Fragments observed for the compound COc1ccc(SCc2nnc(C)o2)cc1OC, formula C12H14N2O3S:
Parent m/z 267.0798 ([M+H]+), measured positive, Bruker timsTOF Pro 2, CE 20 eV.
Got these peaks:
M/Z|rel_int|Annotation
170.040|100|C8H10O2S+
267.081|50|C12H15N2O3S+
169.033|32|C8H9O2S+
208.043|16|
98.048|15|C4H6N2O+
183.048|14|C9H11O2S+
155.017|7|C7H7O2S+
138.068|6|C8H10O2+
172.036|6|
192.066|4|
252.057|2|C11H12N2O3S+
234.100|2|
